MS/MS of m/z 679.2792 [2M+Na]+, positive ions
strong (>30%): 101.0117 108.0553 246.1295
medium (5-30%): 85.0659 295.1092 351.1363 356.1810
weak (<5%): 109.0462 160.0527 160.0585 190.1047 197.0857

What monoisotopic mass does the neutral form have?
328.1448
Composition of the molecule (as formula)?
C16H17FN6O
Key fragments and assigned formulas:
85.0659 C5H9O+
Annotation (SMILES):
Fc1cccc(CN(CC2CCCO2)c2ccc3nnnn3n2)c1
Instrument:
Bruker timsTOF Pro 2
Energy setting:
60 eV
CCS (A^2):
250.8
